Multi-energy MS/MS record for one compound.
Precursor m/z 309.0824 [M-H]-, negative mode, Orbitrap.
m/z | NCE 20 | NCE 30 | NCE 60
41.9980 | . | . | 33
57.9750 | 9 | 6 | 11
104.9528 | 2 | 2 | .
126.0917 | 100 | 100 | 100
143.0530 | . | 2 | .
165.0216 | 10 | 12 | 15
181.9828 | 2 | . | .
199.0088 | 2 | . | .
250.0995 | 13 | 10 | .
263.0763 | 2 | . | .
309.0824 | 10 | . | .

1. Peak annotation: 126.0917 C7H12NO-; 57.9750 CNS-; 41.9980 CNO-
2. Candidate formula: C15H19ClN2OS
3. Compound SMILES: Cc1ccc(NC(=S)NC(=O)C2CCCCC2)cc1Cl
